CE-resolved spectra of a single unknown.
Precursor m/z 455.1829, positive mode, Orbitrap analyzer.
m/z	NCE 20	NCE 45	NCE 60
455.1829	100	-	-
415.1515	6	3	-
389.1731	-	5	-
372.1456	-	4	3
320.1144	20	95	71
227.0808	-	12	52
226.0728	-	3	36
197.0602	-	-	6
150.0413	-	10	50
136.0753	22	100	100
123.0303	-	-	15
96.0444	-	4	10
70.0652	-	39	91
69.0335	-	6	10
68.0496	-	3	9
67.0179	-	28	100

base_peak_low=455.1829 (C25H23N6O3+); base_peak_high=67.0179 (C4H3O+)
Adduct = [M+H]+
Formula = C25H22N6O3
Name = Tirabrutinib
Smiles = CC#CC(=O)N1CCC(n2c(=O)n(-c3ccc(Oc4ccccc4)cc3)c3c(N)ncnc32)C1
